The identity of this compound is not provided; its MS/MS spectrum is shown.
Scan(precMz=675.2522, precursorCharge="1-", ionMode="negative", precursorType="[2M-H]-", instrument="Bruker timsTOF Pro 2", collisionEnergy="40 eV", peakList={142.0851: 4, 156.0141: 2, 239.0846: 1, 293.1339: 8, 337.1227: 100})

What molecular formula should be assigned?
C16H22N2O4S
Resolved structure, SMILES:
O=C(O)C1(CN2CCCN(S(=O)(=O)c3ccccc3)CC2)CC1
